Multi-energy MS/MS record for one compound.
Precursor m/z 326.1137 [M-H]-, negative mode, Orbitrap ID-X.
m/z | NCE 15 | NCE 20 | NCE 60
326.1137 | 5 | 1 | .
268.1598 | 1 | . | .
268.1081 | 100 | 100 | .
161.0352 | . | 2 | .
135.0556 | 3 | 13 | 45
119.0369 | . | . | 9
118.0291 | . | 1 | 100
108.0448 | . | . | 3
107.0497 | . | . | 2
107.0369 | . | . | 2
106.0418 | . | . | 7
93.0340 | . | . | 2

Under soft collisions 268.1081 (C15H14N3O2-) leads; under hard collisions 118.0291 (C7H4NO-) leads.
Product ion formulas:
268.1081 C15H14N3O2-, 135.0556 C7H7N2O-, 118.0291 C7H4NO-
Anyone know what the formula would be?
C17H17N3O4
Candidate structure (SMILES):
Cc1ccc(NC(=O)NN=Cc2ccc(OCC(=O)O)cc2)cc1
